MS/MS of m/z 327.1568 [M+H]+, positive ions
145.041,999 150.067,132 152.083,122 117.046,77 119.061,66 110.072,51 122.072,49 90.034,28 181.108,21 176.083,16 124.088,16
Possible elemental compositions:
C13H27O7P (+0.3 ppm), C16H18N6O2 (+1.2 ppm), C18H24F2OS (-6.3 ppm), C13H28ClN2O3P (-9.5 ppm); 47 CHNOPSFCl formulas within 10 ppm
Formula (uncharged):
C16H18N6O2
Give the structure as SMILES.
CN(CC1OCCC1c1ncn[nH]1)C(=O)c1cnc2ccccn12
Putative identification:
N-methyl-N-{[(2S,3S)-3-(1H-1,2,4-triazol-5-yl)oxolan-2-yl]methyl}imidazo[1,2-a]pyridine-3-carboxamide
Instrument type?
Bruker timsTOF Pro 2
Which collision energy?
40 eV
Collision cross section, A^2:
174.7
